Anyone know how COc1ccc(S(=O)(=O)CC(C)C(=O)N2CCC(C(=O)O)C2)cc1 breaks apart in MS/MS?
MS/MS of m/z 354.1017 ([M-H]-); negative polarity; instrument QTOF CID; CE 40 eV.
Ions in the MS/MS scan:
DOMINANT, over 30%: 171.0120 [C7H7O3S-]
INTERMEDIATE, 5 to 30%: 107.0498 [C7H7O-] 155.9891 108.0213 [C6H4O2-]
MINOR, up to 5%: 93.0342 [C6H5O-]
CCS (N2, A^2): 184.6
